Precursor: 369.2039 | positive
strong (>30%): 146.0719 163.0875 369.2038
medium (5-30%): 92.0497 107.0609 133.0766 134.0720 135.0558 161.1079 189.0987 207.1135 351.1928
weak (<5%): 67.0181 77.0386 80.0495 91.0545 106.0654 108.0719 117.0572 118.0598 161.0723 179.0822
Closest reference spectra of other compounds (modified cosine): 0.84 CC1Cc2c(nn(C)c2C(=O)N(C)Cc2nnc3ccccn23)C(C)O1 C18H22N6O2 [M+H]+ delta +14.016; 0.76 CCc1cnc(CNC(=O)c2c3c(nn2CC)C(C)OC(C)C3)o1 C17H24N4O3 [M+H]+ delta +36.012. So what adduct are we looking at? [M+H]+. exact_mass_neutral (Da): 368.1961. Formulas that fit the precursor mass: C16H33FN2O2S2 (-0.3 ppm), C19H24N6O2 (+1.5 ppm), C21H30F2OS (-5.2 ppm); 54 CHNOPSFCl formulas within 10 ppm. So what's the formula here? C19H24N6O2. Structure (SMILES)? CCn1nc2c(c1C(=O)NCc1nnc3ccc(C)cn13)CC(C)OC2C. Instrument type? Bruker timsTOF Pro 2. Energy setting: stepped 20/40/60 eV. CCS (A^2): 197.0.
